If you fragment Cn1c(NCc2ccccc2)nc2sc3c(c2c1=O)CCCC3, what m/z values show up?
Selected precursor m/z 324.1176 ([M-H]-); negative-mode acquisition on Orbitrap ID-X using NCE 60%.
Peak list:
TALL (> 30 %): 162.0374	176.0404	296.0853	324.1166
MEDIUM (5–30 %): 41.9980	178.0323	219.0587	232.0540
